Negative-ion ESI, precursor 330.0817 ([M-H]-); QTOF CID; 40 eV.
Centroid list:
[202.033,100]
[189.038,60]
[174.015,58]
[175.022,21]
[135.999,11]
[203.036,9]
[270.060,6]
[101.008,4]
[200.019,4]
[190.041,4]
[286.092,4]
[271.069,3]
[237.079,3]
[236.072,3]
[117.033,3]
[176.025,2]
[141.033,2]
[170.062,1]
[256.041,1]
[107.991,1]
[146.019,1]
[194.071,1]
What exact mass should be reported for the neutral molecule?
331.0878
Q: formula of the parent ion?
C17H16NO4S-
Exercise: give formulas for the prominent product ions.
202.033 C11H8NOS-, 189.038 C11H9OS-, 174.015 C10H6OS-
Note: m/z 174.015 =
C10H6OS-
Loss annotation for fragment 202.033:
C6H8O3
Elemental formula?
C17H17NO4S
Double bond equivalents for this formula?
10
Which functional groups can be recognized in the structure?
carboxylic acid, amide, methoxy, benzene ring, thiophene
Tentative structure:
COc1ccc(-c2ccc(CNC(=O)C3(C(=O)O)CC3)s2)cc1
